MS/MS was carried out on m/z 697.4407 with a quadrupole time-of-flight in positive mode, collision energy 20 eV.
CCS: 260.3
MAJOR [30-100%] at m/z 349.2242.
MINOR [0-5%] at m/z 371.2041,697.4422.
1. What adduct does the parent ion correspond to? [2M+H]+
2. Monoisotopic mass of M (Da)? 348.2161
3. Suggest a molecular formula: C18H28N4O3
4. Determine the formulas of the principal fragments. 349.2242 C18H29N4O3+
